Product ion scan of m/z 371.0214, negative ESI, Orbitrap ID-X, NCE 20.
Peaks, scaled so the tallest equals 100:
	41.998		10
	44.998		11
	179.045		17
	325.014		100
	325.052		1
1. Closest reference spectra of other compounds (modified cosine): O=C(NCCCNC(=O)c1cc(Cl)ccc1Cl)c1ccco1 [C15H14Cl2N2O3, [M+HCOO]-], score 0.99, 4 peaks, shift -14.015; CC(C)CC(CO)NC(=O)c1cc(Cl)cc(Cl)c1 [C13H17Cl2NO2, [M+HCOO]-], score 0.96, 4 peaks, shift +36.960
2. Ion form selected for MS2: [M+HCOO]-
3. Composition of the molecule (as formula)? C14H12Cl2N2O3
4. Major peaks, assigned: 325.014 C14H11Cl2N2O3-; 179.045 C8H7N2O3-; 41.998 CNO-
5. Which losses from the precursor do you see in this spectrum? CH2O2 (formic acid from the adduct) to 325.014
6. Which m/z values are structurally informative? 41.998 = cyanate
7. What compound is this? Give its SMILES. O=C(NCCNC(=O)c1ccc(Cl)cc1Cl)c1ccco1
